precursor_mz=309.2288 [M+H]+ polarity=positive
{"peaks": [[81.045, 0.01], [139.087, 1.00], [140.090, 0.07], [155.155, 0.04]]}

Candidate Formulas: C16H28N4O2 (+1.0 ppm), C13H29FN4O3 (-2.7 ppm), C14H33N2O3P (-4.4 ppm), C15H33ClN2O2 (-5.0 ppm); 12 CHNOPSFCl formulas within 10 ppm
Formula: C16H28N4O2
Precursor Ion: C16H29N4O2+
Smiles: COCCn1cc(CN2CCCNC(=O)C2CC(C)C)cn1
Instrument: Bruker timsTOF Pro 2
Collision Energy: 20 eV
Ccs: 176.0
